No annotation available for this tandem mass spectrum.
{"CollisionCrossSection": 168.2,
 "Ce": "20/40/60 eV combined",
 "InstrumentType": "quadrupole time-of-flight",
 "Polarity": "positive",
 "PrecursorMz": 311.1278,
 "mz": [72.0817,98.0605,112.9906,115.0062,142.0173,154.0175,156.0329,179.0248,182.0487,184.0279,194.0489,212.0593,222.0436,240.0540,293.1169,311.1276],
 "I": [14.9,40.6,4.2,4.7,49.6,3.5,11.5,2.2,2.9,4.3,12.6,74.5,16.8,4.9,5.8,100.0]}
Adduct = [M+H]+
Neutral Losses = H2O (water) to 293.1169
Formula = C14H19ClN4O2
Smiles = O=C(N1CCCC1)C1(O)CCCN(c2ncc(Cl)cn2)C1
Name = 1-(5-chloropyrimidin-2-yl)-3-(pyrrolidine-1-carbonyl)piperidin-3-ol
